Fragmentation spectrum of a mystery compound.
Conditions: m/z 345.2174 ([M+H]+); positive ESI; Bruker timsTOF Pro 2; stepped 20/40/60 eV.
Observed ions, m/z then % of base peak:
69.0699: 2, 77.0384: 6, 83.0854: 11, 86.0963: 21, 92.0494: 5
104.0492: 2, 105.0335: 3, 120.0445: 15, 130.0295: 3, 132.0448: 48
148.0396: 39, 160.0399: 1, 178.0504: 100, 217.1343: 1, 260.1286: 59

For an [M+H]+ ion, the uncharged species has mass 345.2174 - 1.0073 = 344.2101 Da.
10 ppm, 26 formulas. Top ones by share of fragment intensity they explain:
C20H28N2O3 +0.4 ppm, 100%
C18H30F2N2S +1.0 ppm, 65%
C13H28N8OS -1.6 ppm, 71%
Most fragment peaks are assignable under C20H28N2O3, so it is kept (+0.4 ppm, RDBE 8).
Assign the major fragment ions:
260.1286 C15H18NO3+, loss of C5H11N
178.0504 C9H8NO3+, loss of C11H21N
148.0396 C8H6NO2+, loss of C12H23NO
132.0448 C8H6NO+, loss of C12H23NO2
120.0445 C7H6NO+, loss of C13H23NO2
86.0963 C5H12N+, loss of C15H17NO3
83.0854 C6H11+, loss of C14H18N2O3
Fragment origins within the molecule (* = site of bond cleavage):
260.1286 *C(=O)c1ccccc1NC(=O)COC1CCCCC1
178.0504 *OCC(=O)Nc1ccccc1C(*)=O
132.0448 *CC(=O)Nc1ccccc1*
86.0963 *NC1CCCC1
It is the C20H28N2O3 compound drawn as O=C(COC1CCCCC1)Nc1ccccc1C(=O)NC1CCCC1.
